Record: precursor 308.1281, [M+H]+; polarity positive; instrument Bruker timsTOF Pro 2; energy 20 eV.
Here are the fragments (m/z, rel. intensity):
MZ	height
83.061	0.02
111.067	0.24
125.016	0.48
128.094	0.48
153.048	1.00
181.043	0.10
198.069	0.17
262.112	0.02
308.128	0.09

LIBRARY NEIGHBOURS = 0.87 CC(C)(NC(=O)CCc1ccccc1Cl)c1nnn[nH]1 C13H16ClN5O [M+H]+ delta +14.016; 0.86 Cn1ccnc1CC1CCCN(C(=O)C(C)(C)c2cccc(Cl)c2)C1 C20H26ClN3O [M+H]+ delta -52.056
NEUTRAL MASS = 307.1200
FORMULA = C14H18ClN5O
PRECURSOR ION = C14H19ClN5O+
FRAGMENTS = 153.048 C9H10Cl+, 128.094 C4H10N5+, 125.016 C7H6Cl+
DIAGNOSTIC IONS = 125.016 = chlorobenzyl
SMILES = CC(Cc1ccccc1Cl)C(=O)NC(C)(C)c1nn[nH]n1
